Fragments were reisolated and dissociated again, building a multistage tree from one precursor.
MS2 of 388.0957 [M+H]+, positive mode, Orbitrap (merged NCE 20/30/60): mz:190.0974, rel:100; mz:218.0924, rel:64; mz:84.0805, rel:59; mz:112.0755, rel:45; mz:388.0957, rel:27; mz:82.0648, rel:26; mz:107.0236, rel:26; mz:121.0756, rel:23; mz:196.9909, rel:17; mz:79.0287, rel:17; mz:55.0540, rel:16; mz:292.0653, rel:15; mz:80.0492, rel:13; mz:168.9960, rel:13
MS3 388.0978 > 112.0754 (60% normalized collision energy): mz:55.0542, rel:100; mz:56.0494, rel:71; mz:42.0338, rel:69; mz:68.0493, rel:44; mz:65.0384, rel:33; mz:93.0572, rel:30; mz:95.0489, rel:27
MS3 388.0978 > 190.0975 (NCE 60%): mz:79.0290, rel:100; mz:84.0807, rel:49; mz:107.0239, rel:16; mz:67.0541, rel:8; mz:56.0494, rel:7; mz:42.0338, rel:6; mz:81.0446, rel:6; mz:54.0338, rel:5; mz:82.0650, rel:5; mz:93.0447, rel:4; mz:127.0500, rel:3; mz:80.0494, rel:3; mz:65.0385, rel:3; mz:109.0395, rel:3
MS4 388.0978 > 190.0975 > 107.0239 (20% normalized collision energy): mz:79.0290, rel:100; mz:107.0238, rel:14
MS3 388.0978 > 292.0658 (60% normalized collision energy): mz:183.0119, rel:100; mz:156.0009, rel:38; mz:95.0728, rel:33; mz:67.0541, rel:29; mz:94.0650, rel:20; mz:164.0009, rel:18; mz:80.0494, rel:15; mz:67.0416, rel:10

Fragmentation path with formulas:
C18H16ClFN5O2+ -(C8H4ClFN2O)-> C10H12N3O+ -(C5H9N)-> C5H3N2O+
Assigned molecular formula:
C18H15ClFN5O2
Which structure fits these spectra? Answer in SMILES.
Cc1nc(C#N)c(N2CCC(c3nc(-c4ccc(Cl)cc4F)no3)CC2)o1
